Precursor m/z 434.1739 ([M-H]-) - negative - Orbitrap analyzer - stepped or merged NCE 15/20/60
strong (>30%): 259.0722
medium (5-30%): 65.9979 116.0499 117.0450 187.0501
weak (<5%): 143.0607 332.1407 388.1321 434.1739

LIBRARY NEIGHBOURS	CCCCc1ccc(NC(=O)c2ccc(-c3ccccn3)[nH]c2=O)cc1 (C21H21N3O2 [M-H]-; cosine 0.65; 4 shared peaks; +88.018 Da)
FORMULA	C24H25N3O5
FRAGMENTS	259.0722 C13H11N2O4-, 187.0501 C10H7N2O2-, 116.0499 C8H6N-
RDBE	14
SMILES	c1(OCC(=O)Nc2ccc(C(C)C)cc2)cc(=O)n(-c2ccccc2)nc1C(=O)OCC
